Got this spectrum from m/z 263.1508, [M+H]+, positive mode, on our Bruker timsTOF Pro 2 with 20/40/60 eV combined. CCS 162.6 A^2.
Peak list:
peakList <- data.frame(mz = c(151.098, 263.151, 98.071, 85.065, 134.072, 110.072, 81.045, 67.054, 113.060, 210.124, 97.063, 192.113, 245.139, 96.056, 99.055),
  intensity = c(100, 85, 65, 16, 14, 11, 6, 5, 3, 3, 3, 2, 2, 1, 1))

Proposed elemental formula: C13H18N4O2. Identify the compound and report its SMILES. Cc1cc(NC(=O)C2CCOCC2)n(CCC#N)n1.
